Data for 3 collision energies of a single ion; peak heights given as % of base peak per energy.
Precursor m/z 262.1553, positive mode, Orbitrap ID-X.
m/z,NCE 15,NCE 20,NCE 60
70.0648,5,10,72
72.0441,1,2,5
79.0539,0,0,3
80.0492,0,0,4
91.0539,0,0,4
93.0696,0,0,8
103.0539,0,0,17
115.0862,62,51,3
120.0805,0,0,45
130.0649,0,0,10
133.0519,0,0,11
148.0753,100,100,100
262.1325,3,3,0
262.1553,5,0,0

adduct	[M+H]+
fragments	148.0753 C9H10NO+, 133.0519 C8H7NO+, 130.0649 C9H8N+, 120.0805 C8H10N+, 115.0862 C5H11N2O+, 70.0648 C4H8N+
formula	C14H19N3O2
smiles	c1(=O)ccc2c([nH]1)CCCC2NC(=O)C1CCCN1
